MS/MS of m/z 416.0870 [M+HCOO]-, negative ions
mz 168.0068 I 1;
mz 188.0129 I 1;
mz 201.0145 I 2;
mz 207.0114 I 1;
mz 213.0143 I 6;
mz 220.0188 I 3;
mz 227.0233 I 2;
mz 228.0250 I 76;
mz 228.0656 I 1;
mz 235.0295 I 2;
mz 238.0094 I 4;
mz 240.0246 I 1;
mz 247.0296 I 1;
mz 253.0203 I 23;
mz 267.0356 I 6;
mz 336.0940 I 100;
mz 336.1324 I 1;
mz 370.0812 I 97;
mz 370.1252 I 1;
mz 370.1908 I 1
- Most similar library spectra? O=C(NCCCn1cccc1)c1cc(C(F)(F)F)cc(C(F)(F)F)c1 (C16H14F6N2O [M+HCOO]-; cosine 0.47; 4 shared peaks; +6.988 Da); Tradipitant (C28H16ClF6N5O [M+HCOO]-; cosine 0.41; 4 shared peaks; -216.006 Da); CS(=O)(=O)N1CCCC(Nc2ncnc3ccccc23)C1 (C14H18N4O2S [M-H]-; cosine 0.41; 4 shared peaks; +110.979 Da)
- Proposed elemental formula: C14H15F6N3S
- What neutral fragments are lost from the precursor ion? CH2O2 (formic acid from the adduct) to 370.0812
- RDBE: 6
- Tentative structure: FC(F)(F)c1cc(NC(=S)NCC2CCCN2)cc(C(F)(F)F)c1
- Instrument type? Orbitrap ID-X, MSn scans merged into one pseudo-MS2
- Energy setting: NCE 15/20/40/60 merged
